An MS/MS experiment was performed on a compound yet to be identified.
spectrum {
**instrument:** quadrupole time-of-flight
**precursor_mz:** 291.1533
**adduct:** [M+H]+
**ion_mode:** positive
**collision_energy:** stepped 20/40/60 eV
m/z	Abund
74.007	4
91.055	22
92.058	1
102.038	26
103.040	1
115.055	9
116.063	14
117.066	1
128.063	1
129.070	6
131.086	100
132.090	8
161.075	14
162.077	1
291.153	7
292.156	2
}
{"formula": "C16H22N2OS", "smiles": "Cc1cccc2c1CCC2NC(=O)CC1CSCCN1"}
